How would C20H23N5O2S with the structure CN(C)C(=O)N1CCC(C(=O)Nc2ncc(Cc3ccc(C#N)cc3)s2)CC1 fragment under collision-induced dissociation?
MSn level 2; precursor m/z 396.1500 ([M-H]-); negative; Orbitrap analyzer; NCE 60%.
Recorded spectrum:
41.014:7[CHN2-] 41.998:6[CNO-] 57.975:25 97.994:53[C3H2N2S-] 116.050:3[C8H6N-] 124.981:4[C4HN2OS-] 153.046:8 159.015:4 160.023:10 180.057:5 185.018:3[C10H5N2S-] 187.033:14[C10H7N2S-] 213.037:3 214.021:3[C11H6N2OS-] 214.045:3[C11H8N3S-] 223.120:100
